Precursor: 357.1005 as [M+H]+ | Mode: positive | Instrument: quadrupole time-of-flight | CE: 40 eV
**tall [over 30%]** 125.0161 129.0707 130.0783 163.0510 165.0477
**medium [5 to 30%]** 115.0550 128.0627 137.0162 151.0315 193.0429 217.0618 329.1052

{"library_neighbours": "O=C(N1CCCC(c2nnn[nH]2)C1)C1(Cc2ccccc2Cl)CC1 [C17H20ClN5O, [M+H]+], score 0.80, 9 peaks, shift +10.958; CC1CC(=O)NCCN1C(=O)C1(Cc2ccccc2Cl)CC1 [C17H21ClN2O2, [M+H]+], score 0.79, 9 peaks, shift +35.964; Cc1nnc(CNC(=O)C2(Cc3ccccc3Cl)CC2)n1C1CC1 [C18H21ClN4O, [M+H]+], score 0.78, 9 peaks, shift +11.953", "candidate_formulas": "C14H14F2N4O5 (0.0 ppm), C19H17ClN2O3 (+1.3 ppm), C11H22Cl2N6OS (-5.8 ppm), C15H23Cl2FO4 (-7.1 ppm); 114 CHNOPSFCl formulas within 10 ppm", "formula": "C19H17ClN2O3", "fragments": "163.0510 C8H7N2O2+; 130.0783 C10H10+; 125.0161 C7H6Cl+", "diagnostic_ions": "125.0161 = chlorobenzyl", "smiles": "Cn1c(=O)oc2ccc(NC(=O)C3(Cc4ccccc4Cl)CC3)cc21", "name": "1-[(2-chlorophenyl)methyl]-N-(3-methyl-2-oxo-2,3-dihydro-1,3-benzoxazol-5-yl)cyclopropane-1-carboxamide"}
